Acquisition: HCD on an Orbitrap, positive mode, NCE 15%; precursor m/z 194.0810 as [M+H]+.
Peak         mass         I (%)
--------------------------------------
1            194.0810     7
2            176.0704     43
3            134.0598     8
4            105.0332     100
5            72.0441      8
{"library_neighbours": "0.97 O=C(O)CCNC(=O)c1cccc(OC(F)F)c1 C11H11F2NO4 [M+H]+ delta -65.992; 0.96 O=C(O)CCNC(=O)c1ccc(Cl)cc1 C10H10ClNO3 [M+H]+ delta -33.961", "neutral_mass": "193.0739", "candidate_formulas": "C8H13F2NS (+0.2 ppm), C10H11NO3 (-0.9 ppm), C5H12ClN5O (+3.6 ppm)", "formula": "C10H11NO3", "fragments": "176.0704 C10H10NO2+, 105.0332 C7H5O+, 72.0441 C3H6NO+", "smiles": "O=C(O)CCNC(=O)c1ccccc1", "name": "Betamipron"}
